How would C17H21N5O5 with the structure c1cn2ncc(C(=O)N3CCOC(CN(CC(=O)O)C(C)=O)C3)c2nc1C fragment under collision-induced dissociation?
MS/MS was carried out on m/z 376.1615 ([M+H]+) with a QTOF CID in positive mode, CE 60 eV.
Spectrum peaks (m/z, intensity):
- LARGE: 160.052 [C8H6N3O+]
- MEDIUM: 132.056 [C7H6N3+], 105.046
- SMALL: 78.034 [C5H4N+]
